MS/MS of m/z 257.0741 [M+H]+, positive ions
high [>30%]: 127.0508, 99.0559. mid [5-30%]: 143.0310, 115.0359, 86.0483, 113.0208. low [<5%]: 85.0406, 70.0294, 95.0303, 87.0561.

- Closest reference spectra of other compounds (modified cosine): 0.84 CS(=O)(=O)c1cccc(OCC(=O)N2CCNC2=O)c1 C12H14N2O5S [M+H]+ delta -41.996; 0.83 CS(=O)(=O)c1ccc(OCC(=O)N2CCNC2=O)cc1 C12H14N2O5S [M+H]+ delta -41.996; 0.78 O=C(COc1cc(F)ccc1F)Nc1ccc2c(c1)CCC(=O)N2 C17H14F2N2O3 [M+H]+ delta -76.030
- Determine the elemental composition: C11H10F2N2O3
- Precursor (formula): C11H11F2N2O3+
- Peak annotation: 143.0310 C7H5F2O+; 115.0359 C6H5F2+; 113.0208 C6H3F2+; 99.0559 C4H7N2O+; 86.0483 C3H6N2O+; 85.0406 C3H5N2O+; 70.0294 C3H4NO+
- Does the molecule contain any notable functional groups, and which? amide, imide, urea, benzene ring, aryl fluoride
- 2D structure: O=C(COc1ccc(F)cc1F)N1CCNC1=O
- Exam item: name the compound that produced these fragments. 1-[2-(2,4-difluorophenoxy)acetyl]imidazolidin-2-one
- Instrument: Bruker timsTOF Pro 2
- Collision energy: 40 eV
- Collision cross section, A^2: 151.5
